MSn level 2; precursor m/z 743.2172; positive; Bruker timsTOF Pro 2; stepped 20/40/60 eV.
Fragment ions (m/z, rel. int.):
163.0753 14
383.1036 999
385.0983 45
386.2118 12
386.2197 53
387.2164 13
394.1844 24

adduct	[2M+Na]+
neutral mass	360.1144
formula	C18H20N2O4S
fragments	383.1036 C18H20N2NaO4S+
smiles	CC(CNC(=O)C(Cc1ccccc1)NC(=O)c1cccs1)C(=O)O
name	2-methyl-3-{3-phenyl-2-[(thiophen-2-yl)formamido]propanamido}propanoic acid
